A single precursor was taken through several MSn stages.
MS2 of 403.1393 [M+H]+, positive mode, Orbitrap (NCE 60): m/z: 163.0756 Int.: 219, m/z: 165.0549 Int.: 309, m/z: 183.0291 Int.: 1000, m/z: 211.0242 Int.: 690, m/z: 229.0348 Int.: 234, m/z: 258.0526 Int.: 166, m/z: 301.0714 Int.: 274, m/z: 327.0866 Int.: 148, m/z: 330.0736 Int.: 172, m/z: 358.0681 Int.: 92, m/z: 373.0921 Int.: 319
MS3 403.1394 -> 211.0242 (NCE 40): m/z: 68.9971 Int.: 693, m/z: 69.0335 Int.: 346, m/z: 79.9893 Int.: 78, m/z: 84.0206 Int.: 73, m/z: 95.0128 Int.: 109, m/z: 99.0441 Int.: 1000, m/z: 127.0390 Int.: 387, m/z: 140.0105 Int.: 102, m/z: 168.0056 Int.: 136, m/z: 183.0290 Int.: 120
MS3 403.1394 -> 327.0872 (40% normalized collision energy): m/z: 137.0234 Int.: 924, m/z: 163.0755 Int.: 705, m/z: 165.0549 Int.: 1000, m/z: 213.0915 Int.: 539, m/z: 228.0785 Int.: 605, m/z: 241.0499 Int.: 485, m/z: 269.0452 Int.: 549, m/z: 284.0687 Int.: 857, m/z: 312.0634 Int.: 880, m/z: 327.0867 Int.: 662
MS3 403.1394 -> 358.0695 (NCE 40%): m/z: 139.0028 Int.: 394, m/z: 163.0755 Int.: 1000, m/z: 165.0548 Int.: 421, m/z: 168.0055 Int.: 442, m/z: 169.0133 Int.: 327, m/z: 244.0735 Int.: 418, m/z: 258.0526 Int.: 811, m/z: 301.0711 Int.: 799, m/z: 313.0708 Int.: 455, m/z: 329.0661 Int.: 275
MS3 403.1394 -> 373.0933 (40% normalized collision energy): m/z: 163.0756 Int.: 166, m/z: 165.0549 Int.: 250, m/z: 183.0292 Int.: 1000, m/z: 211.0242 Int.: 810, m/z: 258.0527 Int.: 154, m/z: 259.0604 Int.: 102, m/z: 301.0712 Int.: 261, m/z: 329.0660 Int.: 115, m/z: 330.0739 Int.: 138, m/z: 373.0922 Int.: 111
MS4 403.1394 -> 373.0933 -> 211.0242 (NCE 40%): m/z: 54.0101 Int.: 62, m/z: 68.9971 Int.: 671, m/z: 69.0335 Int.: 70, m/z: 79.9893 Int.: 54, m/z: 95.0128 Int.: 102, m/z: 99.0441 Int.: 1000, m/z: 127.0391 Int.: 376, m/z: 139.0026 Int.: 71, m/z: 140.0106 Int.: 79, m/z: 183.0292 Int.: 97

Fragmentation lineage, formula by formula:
C21H23O8+ -(C3H8O2)-> C18H15O6+
C21H23O8+ -(C3H9)-> C18H14O8+
C21H23O8+ -(C2H6)-> C19H17O8+
{"formula": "C21H22O8", "class": "Phenylpropanoids and polyketides > Flavonoids > O-methylated flavonoids", "np_class": "Shikimates and Phenylpropanoids / Flavonoids", "name": "Nobiletin", "smiles": "COc1ccc(-c2cc(=O)c3c(OC)c(OC)c(OC)c(OC)c3o2)cc1OC", "main_genus": "Citrus"}
